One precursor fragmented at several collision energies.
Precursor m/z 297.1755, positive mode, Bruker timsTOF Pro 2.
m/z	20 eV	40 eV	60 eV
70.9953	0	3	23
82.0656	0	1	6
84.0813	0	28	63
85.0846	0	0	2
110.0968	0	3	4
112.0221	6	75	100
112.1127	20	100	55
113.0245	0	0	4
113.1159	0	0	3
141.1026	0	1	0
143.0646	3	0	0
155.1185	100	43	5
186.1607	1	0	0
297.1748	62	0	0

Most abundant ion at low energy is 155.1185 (C8H15N2O+); at high energy it is 112.0221 (C5H6NS+).
adduct: [M+H]+
fragments: 155.1185 C8H15N2O+; 112.1127 C7H14N+; 112.0221 C5H6NS+; 84.0813 C5H10N+
formula: C14H24N4OS
smiles: CCN1CCCC(NC(=O)N(C)Cc2cnc(C)s2)C1
